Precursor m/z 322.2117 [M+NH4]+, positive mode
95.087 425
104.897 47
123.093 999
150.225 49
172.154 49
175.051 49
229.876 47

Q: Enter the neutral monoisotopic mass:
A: 304.1787
Q: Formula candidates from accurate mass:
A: C12H24F4N2O2 (+1.6 ppm), C15H26F2N2S (-2.0 ppm), C17H24N2O3 (-2.7 ppm), C10H24N8OS (-4.9 ppm), C16H29ClO3 (-8.7 ppm); 15 CHNOPSFCl formulas within 10 ppm
Q: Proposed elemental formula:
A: C17H24N2O3
Q: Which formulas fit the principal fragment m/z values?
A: 123.093 C7H11N2+; 95.087 C7H11+
Q: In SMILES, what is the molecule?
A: COc1ccccc1NC(=O)CCC1CCN(C(C)=O)CC1
Q: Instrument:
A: Bruker timsTOF Pro 2
Q: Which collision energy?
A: 20/40/60 eV combined
